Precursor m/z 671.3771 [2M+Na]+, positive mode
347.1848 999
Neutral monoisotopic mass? 324.1950. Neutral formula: C19H24N4O. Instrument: Bruker timsTOF Pro 2. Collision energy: 20/40/60 eV combined. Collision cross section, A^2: 243.9.
